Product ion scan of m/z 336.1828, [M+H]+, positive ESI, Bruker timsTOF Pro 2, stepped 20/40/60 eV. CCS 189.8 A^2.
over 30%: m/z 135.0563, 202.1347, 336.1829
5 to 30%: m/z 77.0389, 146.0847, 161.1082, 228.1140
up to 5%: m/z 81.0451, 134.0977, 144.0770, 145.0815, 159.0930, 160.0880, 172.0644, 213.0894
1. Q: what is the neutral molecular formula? C19H21N5O
2. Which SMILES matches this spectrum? Cc1cc(C)cc(-n2nc(C)cc2NC(=O)c2cc(C3CC3)[nH]n2)c1
